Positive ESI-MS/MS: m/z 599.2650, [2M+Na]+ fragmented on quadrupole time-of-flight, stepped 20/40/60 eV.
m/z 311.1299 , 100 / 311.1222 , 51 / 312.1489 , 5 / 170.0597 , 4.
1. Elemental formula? C18H16N4
2. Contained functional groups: benzene ring; pyridine; pyrazole
3. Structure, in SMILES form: Cc1n[nH]c2ncc(NCc3cccc4ccccc34)cc12
